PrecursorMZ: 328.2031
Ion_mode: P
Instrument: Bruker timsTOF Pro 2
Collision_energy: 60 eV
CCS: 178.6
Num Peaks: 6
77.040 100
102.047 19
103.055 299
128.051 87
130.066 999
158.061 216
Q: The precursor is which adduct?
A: [M+H]+
Q: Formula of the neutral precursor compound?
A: C19H25N3O2
Q: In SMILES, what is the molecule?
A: c12cccc(C(=O)N3CCC(N4CCOCC4)C3C)c1ccn2C
